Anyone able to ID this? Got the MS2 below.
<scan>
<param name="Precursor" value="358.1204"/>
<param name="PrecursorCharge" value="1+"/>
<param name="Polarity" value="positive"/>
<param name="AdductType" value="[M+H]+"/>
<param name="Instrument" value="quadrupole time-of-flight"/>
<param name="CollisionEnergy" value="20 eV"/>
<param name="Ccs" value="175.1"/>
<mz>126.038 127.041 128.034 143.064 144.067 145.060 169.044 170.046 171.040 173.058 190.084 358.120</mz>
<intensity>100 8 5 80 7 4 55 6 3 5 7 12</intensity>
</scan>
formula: C16H18F3N3OS
smiles: Cc1csc(C(C)NC(=O)NCc2ccccc2CC(F)(F)F)n1
name: 3-[1-(4-methyl-1,3-thiazol-2-yl)ethyl]-1-{[2-(2,2,2-trifluoroethyl)phenyl]methyl}urea
